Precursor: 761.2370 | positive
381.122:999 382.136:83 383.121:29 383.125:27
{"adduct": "[2M+H]+", "neutral_mass": "380.1154", "formula": "C16H20N4O5S", "instrument": "Bruker timsTOF Pro 2", "collision_energy": "20 eV", "ccs": "253.9"}
